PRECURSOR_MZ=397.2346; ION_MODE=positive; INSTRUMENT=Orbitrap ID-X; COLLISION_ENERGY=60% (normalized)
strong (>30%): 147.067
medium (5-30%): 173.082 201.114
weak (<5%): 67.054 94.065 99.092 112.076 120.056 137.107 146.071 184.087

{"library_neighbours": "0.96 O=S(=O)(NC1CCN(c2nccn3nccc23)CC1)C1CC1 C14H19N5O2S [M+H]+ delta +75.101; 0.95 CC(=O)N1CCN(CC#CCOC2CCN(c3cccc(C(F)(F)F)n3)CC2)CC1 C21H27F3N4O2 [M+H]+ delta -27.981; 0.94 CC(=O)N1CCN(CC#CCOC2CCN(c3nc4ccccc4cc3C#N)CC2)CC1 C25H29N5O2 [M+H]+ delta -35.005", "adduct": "[M+H]+", "neutral_mass": "396.2274", "formula": "C21H28N6O2", "fragments": "201.114 C11H13N4+, 173.082 C9H9N4+, 147.067 C7H7N4+", "name": "1-(4-{4-[(1-{pyrazolo[1,5-a]pyrazin-4-yl}piperidin-4-yl)oxy]but-2-yn-1-yl}piperazin-1-yl)ethan-1-one", "smiles": "CC(=O)N1CCN(CC#CCOC2CCN(c3nccn4nccc34)CC2)CC1"}
